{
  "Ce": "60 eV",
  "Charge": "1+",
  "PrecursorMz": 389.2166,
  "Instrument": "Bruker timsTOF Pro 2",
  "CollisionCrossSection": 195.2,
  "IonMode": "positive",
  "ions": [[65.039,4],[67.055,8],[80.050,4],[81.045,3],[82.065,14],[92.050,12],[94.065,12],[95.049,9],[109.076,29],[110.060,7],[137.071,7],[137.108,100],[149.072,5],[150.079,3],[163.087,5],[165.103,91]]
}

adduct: [M+H]+
neutral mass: 388.2086
formula: C18H27F3N4O2
fragments: 165.103 C9H13N2O+, 163.087 C9H11N2O+, 150.079 C8H10N2O+, 149.072 C8H9N2O+, 137.108 C8H13N2+, 137.071 C7H9N2O+, 109.076 C6H9N2+, 67.055 C5H7+
smiles: CCc1n[nH]c(=O)c(CNC(=O)NC(C2CCCCC2)C(F)(F)F)c1CC
name: 1-(1-cyclohexyl-2,2,2-trifluoroethyl)-3-[(5,6-diethyl-3-oxo-2,3-dihydropyridazin-4-yl)methyl]urea
